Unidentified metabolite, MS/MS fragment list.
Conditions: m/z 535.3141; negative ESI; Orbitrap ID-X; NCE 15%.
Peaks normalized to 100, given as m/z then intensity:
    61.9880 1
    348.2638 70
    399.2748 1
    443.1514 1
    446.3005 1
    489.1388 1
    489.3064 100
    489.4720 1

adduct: [M+HCOO]-
formula: C26H42N4O5
smiles: CCCCCCCCCCCCCCCC(=O)Nc1ccn(C2OC(CO)C(O)C2C#N)c(=O)n1
name: Sapacitabine
